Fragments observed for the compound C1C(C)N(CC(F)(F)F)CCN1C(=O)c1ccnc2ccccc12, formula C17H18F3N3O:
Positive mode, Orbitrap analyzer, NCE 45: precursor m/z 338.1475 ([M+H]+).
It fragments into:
98.084	23
129.057	38
130.065	999
144.081	35
152.068	27
158.096	20
171.092	43
181.095	41
185.107	45
199.087	71
213.102	21
338.147	48
